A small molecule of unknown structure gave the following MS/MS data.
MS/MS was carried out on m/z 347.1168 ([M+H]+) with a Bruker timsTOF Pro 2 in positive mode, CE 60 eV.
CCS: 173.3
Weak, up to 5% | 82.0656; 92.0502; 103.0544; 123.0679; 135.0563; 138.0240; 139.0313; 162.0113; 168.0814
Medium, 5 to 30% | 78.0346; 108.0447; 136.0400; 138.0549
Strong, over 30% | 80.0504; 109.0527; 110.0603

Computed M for [M+H]+: 347.1168 - 1.0073 = 346.1095
10 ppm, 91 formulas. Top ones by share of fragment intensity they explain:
C16H18N4O3S -1.3 ppm, 100%
C14H12F2N8O -2.0 ppm, 100%
C18H19ClN2O3 +3.2 ppm, 100%
C17H19N2O4P +3.7 ppm, 100%
Fragments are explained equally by C18H19ClN2O3 and C16H18N4O3S; identified formula C18H19ClN2O3 (+3.2 ppm, RDBE 10).
My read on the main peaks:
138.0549 C7H8NO2+, loss of C11H12ClNO
136.0400 C7H6NO2+, loss of C11H14ClNO
110.0603 C6H8NO+, loss of C12H12ClNO2
108.0447 C6H6NO+, loss of C12H14ClNO2
103.0544 C8H7+, loss of C10H13ClN2O3
80.0504 C5H6N+, loss of C13H14ClNO3
78.0346 C5H4N+, loss of C13H16ClNO3
Which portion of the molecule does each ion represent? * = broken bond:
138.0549 *C(=O)c1ccn(C)c(=O)c1
136.0400 *C(=O)c1ccn(C)c(=O)c1
110.0603 *c1ccn(C)c(=O)c1
108.0447 *c1ccn(C)c(=O)c1
Confirmed: c1(C(=O)N2CC(c3cccc(Cl)c3)OCC2C)ccn(C)c(=O)c1 (C18H19ClN2O3).
